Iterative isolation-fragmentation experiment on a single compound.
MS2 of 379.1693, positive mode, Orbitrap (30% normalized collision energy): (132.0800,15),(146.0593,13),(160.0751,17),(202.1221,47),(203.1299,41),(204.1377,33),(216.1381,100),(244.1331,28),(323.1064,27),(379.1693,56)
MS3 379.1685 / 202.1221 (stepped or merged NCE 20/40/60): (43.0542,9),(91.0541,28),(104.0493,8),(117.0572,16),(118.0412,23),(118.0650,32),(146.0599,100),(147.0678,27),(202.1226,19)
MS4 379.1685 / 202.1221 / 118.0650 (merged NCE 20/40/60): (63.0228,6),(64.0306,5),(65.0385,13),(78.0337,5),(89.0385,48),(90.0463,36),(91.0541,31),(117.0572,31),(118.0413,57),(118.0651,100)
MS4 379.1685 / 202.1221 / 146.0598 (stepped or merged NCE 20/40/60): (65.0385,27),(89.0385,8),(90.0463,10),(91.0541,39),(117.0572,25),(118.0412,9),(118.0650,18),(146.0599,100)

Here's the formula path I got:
C19H27N2O4S+, minus C6H11NO3S gives C13H16NO+, minus C5H8O gives C8H8N+
C19H27N2O4S+, minus C6H11NO3S gives C13H16NO+, minus C4H8 gives C9H8NO+
Question: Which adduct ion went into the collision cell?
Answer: [M+H]+
Question: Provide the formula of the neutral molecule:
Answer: C19H26N2O4S
Question: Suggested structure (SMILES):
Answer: c12ccn(CCC(C)C)c1cccc2OCC(=O)NC1CCS(=O)(=O)C1
Question: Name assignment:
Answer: EiM08-38392
